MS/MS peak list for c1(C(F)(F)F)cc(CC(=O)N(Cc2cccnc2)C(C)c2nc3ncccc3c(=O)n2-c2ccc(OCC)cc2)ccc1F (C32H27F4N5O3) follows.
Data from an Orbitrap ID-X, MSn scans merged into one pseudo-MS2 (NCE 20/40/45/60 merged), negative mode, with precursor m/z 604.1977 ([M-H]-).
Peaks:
92.050 | 110 C6H6N- / 107.037 | 199 / 203.012 | 32
227.069 | 87 / 263.069 | 114 / 271.049 | 49 C15H6F3N2-
292.108 | 71 / 305.103 | 113 / 348.074 | 44
349.082 | 95 / 360.039 | 343 / 361.047 | 106
376.069 | 28 / 400.176 | 98 / 452.089 | 312
455.126 | 28 / 467.112 | 162 / 483.107 | 97
604.196 | 1000 C32H26F4N5O3-
